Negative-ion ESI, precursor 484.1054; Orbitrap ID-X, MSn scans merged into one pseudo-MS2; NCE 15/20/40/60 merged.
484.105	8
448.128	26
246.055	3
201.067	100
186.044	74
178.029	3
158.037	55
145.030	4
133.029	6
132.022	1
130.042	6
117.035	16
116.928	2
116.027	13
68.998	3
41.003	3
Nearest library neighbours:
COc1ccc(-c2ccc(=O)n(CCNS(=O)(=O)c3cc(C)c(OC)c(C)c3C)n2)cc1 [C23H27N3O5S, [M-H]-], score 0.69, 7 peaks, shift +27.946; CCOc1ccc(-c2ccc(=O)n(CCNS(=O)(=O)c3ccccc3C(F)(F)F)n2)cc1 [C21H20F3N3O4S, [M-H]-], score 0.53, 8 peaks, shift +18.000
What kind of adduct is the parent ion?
[M+Cl]-
Identify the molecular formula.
C22H19F4N3O3
Key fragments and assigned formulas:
448.128 C22H18F4N3O3-; 201.067 C11H9N2O2-
Inferred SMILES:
COc1ccc(-c2ccc(=O)n(CCCC(=O)Nc3ccc(F)c(C(F)(F)F)c3)n2)cc1
